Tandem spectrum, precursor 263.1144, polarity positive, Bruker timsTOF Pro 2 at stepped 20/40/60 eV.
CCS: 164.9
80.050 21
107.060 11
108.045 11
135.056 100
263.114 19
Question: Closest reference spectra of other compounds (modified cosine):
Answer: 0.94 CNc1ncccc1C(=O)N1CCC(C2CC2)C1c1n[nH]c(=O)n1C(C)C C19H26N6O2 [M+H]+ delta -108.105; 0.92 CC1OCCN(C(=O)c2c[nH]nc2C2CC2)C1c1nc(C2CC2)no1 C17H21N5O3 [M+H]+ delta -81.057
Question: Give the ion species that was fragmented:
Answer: [M+H]+
Question: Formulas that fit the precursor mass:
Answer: C12H14N4O3 (+2.0 ppm), C9H15FN4O4 (-2.3 ppm), C10H16F2N4S (+2.9 ppm); 16 CHNOPSFCl formulas within 10 ppm
Question: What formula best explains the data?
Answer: C12H14N4O3
Question: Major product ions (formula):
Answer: 135.056 C7H7N2O+, 107.060 C6H7N2+
Question: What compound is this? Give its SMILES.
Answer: CCc1ncncc1C(=O)NC1CCC(=O)NC1=O
